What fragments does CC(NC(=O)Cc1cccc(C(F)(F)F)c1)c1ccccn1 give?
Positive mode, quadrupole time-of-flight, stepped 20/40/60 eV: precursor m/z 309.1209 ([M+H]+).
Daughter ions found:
mass <- c(78.0345, 106.0658, 109.0453, 123.0922, 159.0421, 291.1110, 309.1215)
h <- c(14, 100, 6, 12, 22, 3, 40)
annotation <- c(NA, NA, "C7H6F+", "C7H11N2+", "C8H6F3+", "C16H14F3N2+", "C16H16F3N2O+")
